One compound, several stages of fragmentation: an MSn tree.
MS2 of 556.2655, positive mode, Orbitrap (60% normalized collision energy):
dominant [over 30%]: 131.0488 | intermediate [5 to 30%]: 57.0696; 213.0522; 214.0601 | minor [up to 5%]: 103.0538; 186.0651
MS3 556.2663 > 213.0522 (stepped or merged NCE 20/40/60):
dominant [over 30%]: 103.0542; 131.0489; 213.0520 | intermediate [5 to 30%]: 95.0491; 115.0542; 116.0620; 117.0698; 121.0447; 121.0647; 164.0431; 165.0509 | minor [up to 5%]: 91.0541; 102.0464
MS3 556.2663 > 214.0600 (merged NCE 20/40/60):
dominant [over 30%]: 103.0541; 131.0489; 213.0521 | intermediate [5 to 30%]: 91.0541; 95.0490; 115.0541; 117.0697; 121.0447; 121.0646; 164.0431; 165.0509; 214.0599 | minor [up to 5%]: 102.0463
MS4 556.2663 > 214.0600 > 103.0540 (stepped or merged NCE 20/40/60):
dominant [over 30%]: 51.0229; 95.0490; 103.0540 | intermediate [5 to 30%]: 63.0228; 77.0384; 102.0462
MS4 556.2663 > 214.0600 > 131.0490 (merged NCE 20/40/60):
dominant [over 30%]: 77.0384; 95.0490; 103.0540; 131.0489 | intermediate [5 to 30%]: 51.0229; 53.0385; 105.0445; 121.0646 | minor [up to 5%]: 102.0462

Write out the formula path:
C32H37F3NO4+ -(C21H29NO3)-> C11H8F3O+
C32H37F3NO4+ -(C21H28NO3)-> C11H9F3O+ -(C3H2F3O)-> C8H7+
C32H37F3NO4+ -(C21H28NO3)-> C11H9F3O+ -(C2H2F3)-> C9H7O+
1. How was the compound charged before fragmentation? [M+H]+
2. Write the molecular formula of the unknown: C32H36F3NO4
3. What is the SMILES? c1cc(C(=O)NCCC(=O)O)ccc1C(CCC(F)(F)F)Oc1cc(C)c(-c2ccc(C(C)(C)C)cc2)c(C)c1
4. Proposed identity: Adomeglivant
